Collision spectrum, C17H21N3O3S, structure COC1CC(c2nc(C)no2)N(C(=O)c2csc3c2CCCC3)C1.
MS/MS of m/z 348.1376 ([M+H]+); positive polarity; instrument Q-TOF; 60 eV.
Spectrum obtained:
dominant [> 30 %] | 97.0111	103.0547	137.0424	165.0373
intermediate [5–30 %] | 77.0386	91.0545	109.0110	135.0267
Collision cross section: 180.1
